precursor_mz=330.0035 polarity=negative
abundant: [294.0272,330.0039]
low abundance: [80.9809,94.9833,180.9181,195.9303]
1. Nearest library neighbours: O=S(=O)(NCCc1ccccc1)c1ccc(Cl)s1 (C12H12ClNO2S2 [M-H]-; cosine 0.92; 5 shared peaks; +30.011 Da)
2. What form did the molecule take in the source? [M-H]-
3. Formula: C13H14ClNO3S2
4. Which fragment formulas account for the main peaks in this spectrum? 294.0272 C13H12NO3S2-
5. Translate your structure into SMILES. COc1ccccc1CCNS(=O)(=O)c1ccc(Cl)s1
6. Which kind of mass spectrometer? Bruker timsTOF Pro 2
7. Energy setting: 20 eV
8. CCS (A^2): 170.5
